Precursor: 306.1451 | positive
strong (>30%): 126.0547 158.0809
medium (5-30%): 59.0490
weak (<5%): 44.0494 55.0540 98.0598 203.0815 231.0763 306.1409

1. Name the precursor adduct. [M+H]+
2. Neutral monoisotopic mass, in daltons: 305.1376
3. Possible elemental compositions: C7H21ClFN7O3 (-0.1 ppm), C15H19N3O4 (+0.9 ppm), C10H22F3N3O2S (-2.2 ppm), C10H20ClN7O2 (+3.7 ppm), C18H18F3N (-4.3 ppm); 14 CHNOPSFCl formulas within 5 ppm
4. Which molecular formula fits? C15H19N3O4
5. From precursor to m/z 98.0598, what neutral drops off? C10H12N2O3
6. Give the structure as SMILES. COCCNC(=O)CCc1nc(-c2ccc(OC)cc2)no1
7. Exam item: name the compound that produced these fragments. N-(2-methoxyethyl)-3-[3-(4-methoxyphenyl)-1,2,4-oxadiazol-5-yl]propanamide
8. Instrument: Orbitrap ID-X
9. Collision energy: NCE 20
